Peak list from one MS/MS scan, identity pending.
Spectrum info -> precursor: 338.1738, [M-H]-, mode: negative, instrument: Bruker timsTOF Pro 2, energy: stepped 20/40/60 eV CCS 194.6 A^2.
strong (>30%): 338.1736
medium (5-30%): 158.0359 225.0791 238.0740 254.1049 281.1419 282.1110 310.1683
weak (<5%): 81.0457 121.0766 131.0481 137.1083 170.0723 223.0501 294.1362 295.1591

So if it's [M-H]-, the molecule itself is 338.1738 + 1.0073 = 339.1811 Da.
Got 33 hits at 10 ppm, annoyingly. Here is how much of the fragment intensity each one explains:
C17H21N7O +0.9 ppm, 74%
C14H30FN3OS2 -1.1 ppm, 49%
C14H22FN7O2 -2.4 ppm, 43%
Chosen: C17H21N7O. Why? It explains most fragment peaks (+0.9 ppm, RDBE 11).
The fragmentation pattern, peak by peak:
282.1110 C13H12N7O-, loss of butene (C4H8)
81.0457 C4H5N2-, loss of C13H15N5O
All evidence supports C17H21N7O with the connectivity Cc1cc(C(=O)Nc2cccc(-c3nnnn3C)c2)nn1C(C)(C)C.
